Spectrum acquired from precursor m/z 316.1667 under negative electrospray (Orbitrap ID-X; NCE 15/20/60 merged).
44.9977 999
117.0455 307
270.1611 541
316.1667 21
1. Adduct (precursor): [M+HCOO]-
2. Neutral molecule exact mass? 271.1685
3. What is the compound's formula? C16H21N3O
4. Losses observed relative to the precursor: CH2O2 (formic acid from the adduct) to 270.1611
5. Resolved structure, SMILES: CC1(C)CCC(NC(=O)c2ccc3cncn3c2)CC1
6. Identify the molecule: N-(4,4-dimethylcyclohexyl)imidazo[1,5-a]pyridine-6-carboxamide
